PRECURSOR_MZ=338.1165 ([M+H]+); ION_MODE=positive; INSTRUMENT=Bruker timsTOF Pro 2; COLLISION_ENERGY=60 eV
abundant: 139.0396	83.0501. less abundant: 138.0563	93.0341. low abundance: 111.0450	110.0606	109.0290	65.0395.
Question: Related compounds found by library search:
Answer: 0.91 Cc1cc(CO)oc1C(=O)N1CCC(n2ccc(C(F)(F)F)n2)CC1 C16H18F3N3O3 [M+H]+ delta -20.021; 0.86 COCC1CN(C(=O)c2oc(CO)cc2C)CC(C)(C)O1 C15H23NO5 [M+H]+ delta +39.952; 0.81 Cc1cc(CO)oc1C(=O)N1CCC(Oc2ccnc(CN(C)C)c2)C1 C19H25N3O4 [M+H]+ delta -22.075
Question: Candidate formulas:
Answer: C13H21FNO6P (+0.5 ppm), C18H16ClN5 (-0.6 ppm), C10H20ClN7O2S (+1.3 ppm), C17H20ClNO4 (+3.4 ppm), C14H17FN5O2P (-3.5 ppm); 68 CHNOPSFCl formulas within 10 ppm
Question: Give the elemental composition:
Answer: C17H20ClNO4
Question: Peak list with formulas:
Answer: 139.0396 C7H7O3+, 138.0563 C7H8NO2+, 109.0290 C6H5O2+, 93.0341 C6H5O+, 83.0501 C5H7O+
Question: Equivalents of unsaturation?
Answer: 8
Question: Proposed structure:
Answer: OCc1cc(C)c(C(=O)NCC(CC)Oc2ccccc2Cl)o1
Question: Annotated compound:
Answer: N-[2-(2-chlorophenoxy)butyl]-5-(hydroxymethyl)-3-methylfuran-2-carboxamide
